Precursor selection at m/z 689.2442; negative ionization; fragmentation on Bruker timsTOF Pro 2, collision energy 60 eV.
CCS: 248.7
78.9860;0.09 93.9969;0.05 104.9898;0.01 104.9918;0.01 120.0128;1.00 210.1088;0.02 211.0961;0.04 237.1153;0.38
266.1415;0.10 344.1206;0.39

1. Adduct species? [2M-H]-
2. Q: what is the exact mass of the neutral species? 345.1259
3. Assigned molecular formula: C16H19N5O2S
4. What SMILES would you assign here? CS(=O)(=O)NC1CN(c2nc(-c3cccnc3)nc3c2CCC3)C1
